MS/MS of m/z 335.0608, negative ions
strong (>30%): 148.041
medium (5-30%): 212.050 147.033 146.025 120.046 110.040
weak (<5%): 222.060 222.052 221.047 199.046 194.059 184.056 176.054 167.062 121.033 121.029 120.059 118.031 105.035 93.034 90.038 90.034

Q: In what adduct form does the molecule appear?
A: [M-H]-
Q: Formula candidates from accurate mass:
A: C16H14ClFN2O3 (+1.1 ppm), C9H11ClF2N8O2 (+5.7 ppm), C17H9FN4O3 (+6.6 ppm); 106 CHNOPSFCl formulas within 10 ppm
Q: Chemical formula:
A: C16H14ClFN2O3
Q: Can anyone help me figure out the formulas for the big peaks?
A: 148.041 C8H6NO2-; 120.046 C7H6NO-; 110.040 C6H5FN-; 90.034 C6H4N-
Q: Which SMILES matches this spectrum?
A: c1cc(O)cc(Cl)c1CC(=O)Nc1ccc(F)c(C(=O)NC)c1
Q: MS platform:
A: Bruker timsTOF Pro 2
Q: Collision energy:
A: 60 eV
Q: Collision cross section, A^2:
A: 167.3
